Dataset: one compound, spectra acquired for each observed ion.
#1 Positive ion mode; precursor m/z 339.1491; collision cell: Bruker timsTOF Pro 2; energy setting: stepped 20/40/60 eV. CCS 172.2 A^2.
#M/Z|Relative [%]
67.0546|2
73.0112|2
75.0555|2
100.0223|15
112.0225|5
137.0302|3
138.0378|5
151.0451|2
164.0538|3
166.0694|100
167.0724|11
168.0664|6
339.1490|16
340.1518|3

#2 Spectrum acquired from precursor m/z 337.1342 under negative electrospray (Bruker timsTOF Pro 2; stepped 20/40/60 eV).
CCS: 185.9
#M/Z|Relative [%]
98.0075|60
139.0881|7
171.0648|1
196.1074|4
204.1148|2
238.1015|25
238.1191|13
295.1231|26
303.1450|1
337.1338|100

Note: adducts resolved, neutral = 338.1418 from 339.1491 as [M+H]+, 338.1415 from 337.1342 as [M-H]-.
Question: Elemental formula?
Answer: C15H22N4O3S
Question: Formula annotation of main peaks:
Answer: from the [M+H]+ precursor, 166.0694 C9H12NS+; 164.0538 C9H10NS+; 138.0378 C7H8NS+; 112.0225 C5H6NS+; 100.0223 C4H6NS+
Question: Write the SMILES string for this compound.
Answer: CC(=O)NCC(=O)NCC(=O)NC1(c2nc(C)cs2)CCCC1
